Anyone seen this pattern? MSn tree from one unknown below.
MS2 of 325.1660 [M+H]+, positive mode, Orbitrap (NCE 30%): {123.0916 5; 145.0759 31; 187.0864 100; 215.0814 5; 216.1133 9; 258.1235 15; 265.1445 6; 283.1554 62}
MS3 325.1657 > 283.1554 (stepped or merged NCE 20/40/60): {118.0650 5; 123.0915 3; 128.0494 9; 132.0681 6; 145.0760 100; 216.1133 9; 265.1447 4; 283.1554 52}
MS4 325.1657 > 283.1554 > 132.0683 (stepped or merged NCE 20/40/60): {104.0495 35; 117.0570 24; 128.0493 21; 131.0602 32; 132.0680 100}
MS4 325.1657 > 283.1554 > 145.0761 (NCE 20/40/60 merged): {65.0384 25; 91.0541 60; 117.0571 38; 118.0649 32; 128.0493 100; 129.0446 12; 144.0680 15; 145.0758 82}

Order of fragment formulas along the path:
C18H21N4O2+ -(C2H2O)-> C16H19N4O+ -(C8H11N2O)-> C8H8N2+
C18H21N4O2+ -(C2H2O)-> C16H19N4O+ -(C7H10N2O)-> C9H9N2+
FORMULA	C18H20N4O2
SMILES	CC(=O)Nc1cccc2c1ccn2CC(=O)NCCn1cccc1
NAME	2-[4-(acetylamino)-1H-indol-1-yl]-N-[2-(1H-pyrrol-1-yl)ethyl]acetamide
